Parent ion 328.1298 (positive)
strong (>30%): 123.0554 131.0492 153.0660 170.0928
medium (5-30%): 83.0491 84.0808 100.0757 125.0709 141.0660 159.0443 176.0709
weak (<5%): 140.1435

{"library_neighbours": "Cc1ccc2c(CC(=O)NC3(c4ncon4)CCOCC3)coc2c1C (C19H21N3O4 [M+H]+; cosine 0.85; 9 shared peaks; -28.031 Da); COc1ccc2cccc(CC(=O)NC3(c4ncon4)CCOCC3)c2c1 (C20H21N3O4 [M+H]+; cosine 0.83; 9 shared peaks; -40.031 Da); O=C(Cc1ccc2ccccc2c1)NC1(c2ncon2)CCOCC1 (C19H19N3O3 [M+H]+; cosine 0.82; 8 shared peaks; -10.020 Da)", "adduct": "[M+H]+", "candidate_formulas": "C12H20F3N3O2S (-0.9 ppm), C9H19ClFN7O3 (+1.0 ppm), C10H14F5N7 (-1.7 ppm), C17H17N3O4 (+1.9 ppm), C20H16F3N (-2.9 ppm); 22 CHNOPSFCl formulas within 5 ppm", "formula": "C17H17N3O4", "fragments": "153.0660 C7H9N2O2+; 131.0492 C9H7O+; 123.0554 C6H7N2O+", "rdbe": "11", "smiles": "c1(C2(NC(=O)Cc3coc4ccccc34)CCOCC2)ncon1", "instrument": "Orbitrap ID-X", "collision_energy": "NCE 30"}
